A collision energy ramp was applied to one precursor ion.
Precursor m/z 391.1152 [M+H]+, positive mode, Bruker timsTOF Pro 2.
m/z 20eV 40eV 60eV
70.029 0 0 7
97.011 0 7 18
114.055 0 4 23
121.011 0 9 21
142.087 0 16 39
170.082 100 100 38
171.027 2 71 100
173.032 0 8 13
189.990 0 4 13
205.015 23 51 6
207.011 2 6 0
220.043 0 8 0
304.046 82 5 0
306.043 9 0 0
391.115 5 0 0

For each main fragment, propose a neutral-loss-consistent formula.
304.046 C15H14NO2S2+, 205.015 C11H9S2+, 189.990 C10H6S2+, 170.082 C8H12NO3+, 142.087 C7H12NO2+, 121.011 C7H5S+, 114.055 C5H8NO2+, 97.011 C5H5S+
Proposed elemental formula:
C19H22N2O3S2
Structure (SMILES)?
O=C(CCC(=O)N1CCc2sccc2C1c1cccs1)N1CCOCC1
